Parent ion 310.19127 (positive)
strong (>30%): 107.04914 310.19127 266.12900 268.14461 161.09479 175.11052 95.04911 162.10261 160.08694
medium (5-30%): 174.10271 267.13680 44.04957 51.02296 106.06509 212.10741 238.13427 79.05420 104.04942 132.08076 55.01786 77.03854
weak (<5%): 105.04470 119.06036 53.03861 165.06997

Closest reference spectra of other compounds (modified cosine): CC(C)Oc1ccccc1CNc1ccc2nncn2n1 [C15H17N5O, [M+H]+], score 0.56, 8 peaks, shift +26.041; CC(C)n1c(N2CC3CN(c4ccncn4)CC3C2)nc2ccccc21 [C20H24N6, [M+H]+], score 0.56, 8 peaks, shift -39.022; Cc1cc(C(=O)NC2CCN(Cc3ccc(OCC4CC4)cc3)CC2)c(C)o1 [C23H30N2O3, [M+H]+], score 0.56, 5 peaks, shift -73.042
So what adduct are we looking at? [M+H]+
What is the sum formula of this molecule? C19H23N3O
Fragmentation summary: 268.14461 C16H18N3O+; 266.12900 C16H16N3O+; 175.11052 C10H13N3+; 161.09479 C9H11N3+; 107.04914 C7H7O+
Which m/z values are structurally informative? 107.04914 = hydroxybenzyl
To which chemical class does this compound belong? Diphenylmethanes
Structure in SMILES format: CC(C)Oc1ccc(Cc2ccc(NC3=NCCN3)cc2)cc1
Which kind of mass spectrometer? Orbitrap ID-X, MSn scans merged into one pseudo-MS2
Which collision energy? stepped or merged NCE 20/40/60
